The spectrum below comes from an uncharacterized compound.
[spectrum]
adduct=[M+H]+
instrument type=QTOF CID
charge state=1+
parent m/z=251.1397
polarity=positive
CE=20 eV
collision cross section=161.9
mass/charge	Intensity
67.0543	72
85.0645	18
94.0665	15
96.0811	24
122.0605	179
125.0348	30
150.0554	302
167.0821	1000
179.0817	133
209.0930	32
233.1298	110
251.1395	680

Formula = C13H18N2O3
Smiles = O=C(NC1CC(CO)C1)c1onc2c1CCCC2
